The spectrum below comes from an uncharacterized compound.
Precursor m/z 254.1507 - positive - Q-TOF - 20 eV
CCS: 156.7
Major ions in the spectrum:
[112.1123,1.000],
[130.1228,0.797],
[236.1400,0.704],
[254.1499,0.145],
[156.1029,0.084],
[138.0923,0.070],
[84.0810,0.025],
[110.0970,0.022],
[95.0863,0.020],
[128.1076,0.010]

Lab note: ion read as [M+H]+, so M = 254.1507 - 1.0073 = 253.1434 Da.
10 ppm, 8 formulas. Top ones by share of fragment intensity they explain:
C9H20FN3O4 -1.4 ppm, 95%
C12H19N3O3 +3.1 ppm, 100%
C10H24NO4P -3.4 ppm, 93%
C7H20ClN7O +6.5 ppm, 93%
We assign C12H19N3O3, which fits the MS/MS peaks best (+3.1 ppm; RDBE = 5).
Explaining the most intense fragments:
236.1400 C12H18N3O2+, loss of water (H2O)
156.1029 C8H14NO2+, loss of C4H6N2O
138.0923 C8H12NO+, loss of C4H8N2O2
130.1228 C7H16NO+, loss of C5H4N2O2
112.1123 C7H14N+, loss of C5H6N2O3
Substructures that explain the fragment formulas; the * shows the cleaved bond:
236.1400 *C(C)C1CCCCN1C(=O)Nc1conc1C
156.1029 *C(=O)N1CCCCC1C(C)O
138.0923 *C(=O)N1CCCCC1C(*)C
130.1228 *N1CCCCC1C(C)O
Assigned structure Cc1nocc1NC(=O)N1CCCCC1C(C)O; molecular formula C12H19N3O3.
